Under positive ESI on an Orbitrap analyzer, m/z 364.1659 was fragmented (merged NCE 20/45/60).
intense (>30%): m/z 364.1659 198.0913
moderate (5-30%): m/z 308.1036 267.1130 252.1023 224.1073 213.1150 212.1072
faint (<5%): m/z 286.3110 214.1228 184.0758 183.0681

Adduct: [M+H]+
Candidate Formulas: C21H21N3O3 (+0.9 ppm), C14H27ClN5O2P (-1.3 ppm), C18H22FN3O4 (-2.2 ppm), C16H22ClN7O (+3.3 ppm), C11H28ClFN5O3P (-4.4 ppm); 34 CHNOPSFCl formulas within 5 ppm
Formula: C21H21N3O3
Np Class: Alkaloids / Anthranilic acid alkaloids
Groups: lactam, ketone, aniline nitrogen, benzene ring, piperazine
Smiles: CC1(C)C=CN2C(=O)C3=CCCN3C(=O)C2CC12Nc1ccccc1C2=O
Name: Austamide
